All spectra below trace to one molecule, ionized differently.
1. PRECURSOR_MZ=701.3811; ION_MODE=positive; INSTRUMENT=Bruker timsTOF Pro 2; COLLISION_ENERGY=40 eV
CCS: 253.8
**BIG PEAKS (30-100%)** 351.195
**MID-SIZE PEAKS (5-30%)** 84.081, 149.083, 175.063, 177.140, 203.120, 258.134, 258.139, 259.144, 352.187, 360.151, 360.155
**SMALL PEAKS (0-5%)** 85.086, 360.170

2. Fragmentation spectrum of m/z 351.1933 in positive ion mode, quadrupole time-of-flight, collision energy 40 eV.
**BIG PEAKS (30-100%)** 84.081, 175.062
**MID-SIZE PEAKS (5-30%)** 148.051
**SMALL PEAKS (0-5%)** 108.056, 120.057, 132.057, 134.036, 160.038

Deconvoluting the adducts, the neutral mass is 350.1869 from 701.3811 as [2M+H]+; 350.1860 from 351.1933 as [M+H]+.
Composition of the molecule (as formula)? C19H22N6O. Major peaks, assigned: from the [2M+H]+ precursor, 351.195 C19H23N6O+; 258.134 C13H16N5O+; 175.063 C8H7N4O+; 149.083 C7H9N4+; 84.081 C5H10N+. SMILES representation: Cn1cc(-c2n[nH]cc2C(=O)N2CCCC(Nc3ccccc3)C2)cn1.
